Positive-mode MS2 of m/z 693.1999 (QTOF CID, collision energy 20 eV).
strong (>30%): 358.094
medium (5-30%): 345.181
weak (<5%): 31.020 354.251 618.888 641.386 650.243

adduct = [2M+Na]+
neutral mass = 335.1037
formula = C16H18ClN3O3
smiles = CC(=O)N1CC(NC(=O)C2CCN(c3cccc(Cl)c3)C2=O)C1
name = N-(1-acetylazetidin-3-yl)-1-(3-chlorophenyl)-2-oxopyrrolidine-3-carboxamide
